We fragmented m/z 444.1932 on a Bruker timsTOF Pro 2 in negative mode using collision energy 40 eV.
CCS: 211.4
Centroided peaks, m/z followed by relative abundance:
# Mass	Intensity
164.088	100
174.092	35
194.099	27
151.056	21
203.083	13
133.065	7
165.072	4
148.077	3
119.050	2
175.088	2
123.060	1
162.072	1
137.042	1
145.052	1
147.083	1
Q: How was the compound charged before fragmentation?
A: [M+HCOO]-
Q: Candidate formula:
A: C22H26FN3O3
Q: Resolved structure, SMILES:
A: Cc1cc(C2CN(C(=O)NCc3ccnc(OCC4CC4)c3)CCO2)ccc1F
